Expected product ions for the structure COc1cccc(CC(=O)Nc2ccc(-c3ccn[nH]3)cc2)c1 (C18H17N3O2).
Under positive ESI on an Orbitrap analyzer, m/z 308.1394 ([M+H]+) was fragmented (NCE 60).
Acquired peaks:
186.066=3 = C10H8N3O+|160.087=56 = C9H10N3+|159.079=5 = C9H9N3+|158.071=3 = C9H8N3+|143.060=4 = C9H7N2+|134.060=4 = C8H8NO+|
133.076=31|132.068=3|121.065=100 = C8H9O+|119.060=3|106.065=10 = C7H8N+|95.049=5 = C6H7O+|
92.049=4 = C6H6N+|91.054=24 = C7H7+|65.038=3 = C5H5+
